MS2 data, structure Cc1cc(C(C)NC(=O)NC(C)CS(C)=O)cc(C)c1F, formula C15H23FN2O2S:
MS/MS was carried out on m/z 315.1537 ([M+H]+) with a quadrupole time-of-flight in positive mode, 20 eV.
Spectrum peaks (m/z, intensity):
s (>30%): m/z 122.0639 / 148.0438 / 151.0933
m (5-30%): m/z 105.0362 / 150.0358 / 165.0709
w (<5%): m/z 124.0593 / 150.0382
